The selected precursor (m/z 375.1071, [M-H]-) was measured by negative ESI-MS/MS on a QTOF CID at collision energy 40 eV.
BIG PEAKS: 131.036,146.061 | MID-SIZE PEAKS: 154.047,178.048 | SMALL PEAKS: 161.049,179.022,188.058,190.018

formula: C18H15F3N4O2
smiles: COc1cccc(-n2cc(C(=O)NCC(F)(F)c3cccc(F)c3)nn2)c1
